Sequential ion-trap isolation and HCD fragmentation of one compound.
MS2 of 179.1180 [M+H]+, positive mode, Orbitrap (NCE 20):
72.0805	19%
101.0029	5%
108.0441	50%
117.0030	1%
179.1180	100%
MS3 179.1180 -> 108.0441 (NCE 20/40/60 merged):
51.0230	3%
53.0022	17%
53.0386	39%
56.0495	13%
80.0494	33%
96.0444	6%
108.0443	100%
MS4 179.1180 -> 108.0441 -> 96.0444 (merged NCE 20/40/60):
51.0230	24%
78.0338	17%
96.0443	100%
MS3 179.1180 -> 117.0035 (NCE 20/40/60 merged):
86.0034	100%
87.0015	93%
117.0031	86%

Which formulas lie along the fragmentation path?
C10H15N2O+ -(C4H9N)-> C6H6NO+ -(C)-> C5H6NO+
Q: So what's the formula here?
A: C10H14N2O
Q: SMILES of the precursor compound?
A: CCN(CC)C(=O)c1cccnc1
Q: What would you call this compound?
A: Nikethamide
